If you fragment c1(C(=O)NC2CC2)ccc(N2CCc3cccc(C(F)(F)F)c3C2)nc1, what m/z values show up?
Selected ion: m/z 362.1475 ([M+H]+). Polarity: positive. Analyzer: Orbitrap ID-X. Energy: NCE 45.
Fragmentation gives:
large (>30%):
190.0985 [C10H12N3O+] 322.1370 [C19H17FN3O+] 342.1427 [C19H18F2N3O+]
medium (5-30%):
133.0403 [C7H5N2O+] 165.0522 238.0921 258.0980
